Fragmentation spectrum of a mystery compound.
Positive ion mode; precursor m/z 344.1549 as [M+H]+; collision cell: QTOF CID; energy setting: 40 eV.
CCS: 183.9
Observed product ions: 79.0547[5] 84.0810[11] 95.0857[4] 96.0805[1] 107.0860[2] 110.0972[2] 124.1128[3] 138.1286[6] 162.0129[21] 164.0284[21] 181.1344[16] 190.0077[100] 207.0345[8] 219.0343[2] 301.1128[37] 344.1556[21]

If [M+H]+ is correct, the neutral compound is 344.1549 - 1.0073 = 343.1476 Da.
Formula: C17H21N5OS, +2.7 ppm, RDBE 10 (one of 50 candidates at 10 ppm).
Peak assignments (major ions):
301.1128 C15H17N4OS+, loss of C2H5N
207.0345 C8H7N4OS+, loss of C9H15N
190.0077 C8H4N3OS+, loss of C9H18N2
181.1344 C10H17N2O+, loss of C7H5N3S
164.0284 C7H6N3S+, loss of C10H16N2O
162.0129 C7H4N3S+, loss of C10H18N2O
138.1286 C9H16N+, loss of C8H6N4OS
84.0810 C5H10N+, loss of C12H12N4OS
79.0547 C6H7+, loss of C11H15N5OS
Identified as CN1CCCC1C1CCCN1C(=O)c1cnc(-c2ncccn2)s1 (molecular formula C17H21N5OS).
